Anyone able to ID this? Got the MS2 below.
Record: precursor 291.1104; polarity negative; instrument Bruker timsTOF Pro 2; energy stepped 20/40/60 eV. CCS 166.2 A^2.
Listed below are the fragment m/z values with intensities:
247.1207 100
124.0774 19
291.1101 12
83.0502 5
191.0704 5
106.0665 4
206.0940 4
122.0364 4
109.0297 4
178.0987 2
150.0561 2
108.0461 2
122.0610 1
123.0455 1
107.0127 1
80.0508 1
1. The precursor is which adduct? [M-H]-
2. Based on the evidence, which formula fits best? C13H16N4O4
3. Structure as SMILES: Cc1noc(C)c1C(C)C(=O)Nc1cnn(CC(=O)O)c1
